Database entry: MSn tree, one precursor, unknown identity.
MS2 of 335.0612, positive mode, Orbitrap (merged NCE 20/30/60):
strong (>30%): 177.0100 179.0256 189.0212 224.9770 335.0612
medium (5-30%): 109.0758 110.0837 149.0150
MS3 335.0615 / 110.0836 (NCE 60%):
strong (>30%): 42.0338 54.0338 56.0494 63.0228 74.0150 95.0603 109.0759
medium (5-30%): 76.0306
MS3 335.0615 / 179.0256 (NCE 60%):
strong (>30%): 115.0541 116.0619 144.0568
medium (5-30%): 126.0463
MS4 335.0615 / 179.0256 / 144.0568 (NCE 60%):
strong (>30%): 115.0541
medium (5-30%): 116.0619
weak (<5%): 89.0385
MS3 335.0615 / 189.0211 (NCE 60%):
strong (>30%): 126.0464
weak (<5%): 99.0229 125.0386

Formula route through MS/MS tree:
C16H16ClN2O2S+, minus C10H6ClO2S gives C6H10N2+
ADDUCT	[M+H]+
FORMULA	C16H15ClN2O2S
SMILES	CCc1nc(C)cn1S(=O)(=O)c1ccc(Cl)c2ccccc12
